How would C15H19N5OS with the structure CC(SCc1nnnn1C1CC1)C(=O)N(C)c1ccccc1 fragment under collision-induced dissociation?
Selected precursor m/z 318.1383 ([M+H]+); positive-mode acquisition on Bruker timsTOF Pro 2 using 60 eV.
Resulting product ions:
**Dominant, above 30% of base peak** 73.0108 [C3H5S+], 77.0388 [C6H5+], 120.0811 [C8H10N+], 134.0970 [C9H12N+]
**Intermediate, 5-30%** 85.0106 [C4H5S+], 91.0546 [C7H7+], 93.0581 [C6H7N+], 103.0551, 104.0502 [C7H6N+], 105.0581 [C7H7N+], 105.0706, 106.0659 [C7H8N+], 107.0729 [C7H9N+], 117.0580 [C8H7N+], 118.0657 [C8H8N+], 119.0736 [C8H9N+]
